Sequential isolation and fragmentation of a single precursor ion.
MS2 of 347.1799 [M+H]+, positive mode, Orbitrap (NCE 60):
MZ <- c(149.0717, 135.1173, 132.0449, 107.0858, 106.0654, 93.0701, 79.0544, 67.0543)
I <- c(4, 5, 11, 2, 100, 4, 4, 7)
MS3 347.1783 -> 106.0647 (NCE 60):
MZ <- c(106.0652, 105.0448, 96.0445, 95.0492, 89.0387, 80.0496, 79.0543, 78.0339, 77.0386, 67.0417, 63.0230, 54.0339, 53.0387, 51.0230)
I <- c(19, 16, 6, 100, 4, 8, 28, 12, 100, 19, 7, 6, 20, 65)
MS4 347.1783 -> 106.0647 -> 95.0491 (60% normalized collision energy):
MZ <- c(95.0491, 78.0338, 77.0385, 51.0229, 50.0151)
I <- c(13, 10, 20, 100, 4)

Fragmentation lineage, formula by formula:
C19H27N2O2S+ -(C12H19NO2S)-> C7H8N+
Identify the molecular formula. C19H26N2O2S
2D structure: C[S+]([O-])Cc1ccccc1NC(=O)NC1CC2CC1C1CCCC21
